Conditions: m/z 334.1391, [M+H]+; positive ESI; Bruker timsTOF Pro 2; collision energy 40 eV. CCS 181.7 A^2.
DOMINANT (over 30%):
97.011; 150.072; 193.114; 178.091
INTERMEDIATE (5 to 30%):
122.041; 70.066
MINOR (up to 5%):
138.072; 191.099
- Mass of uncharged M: 333.1311
- Formula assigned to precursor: C17H21FN3OS+
- The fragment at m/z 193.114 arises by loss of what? C6H7NOS
- Molecular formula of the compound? C17H20FN3OS
- Inferred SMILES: O=C(CN1CCN(c2ccc(F)cc2)CC1)NCc1cccs1
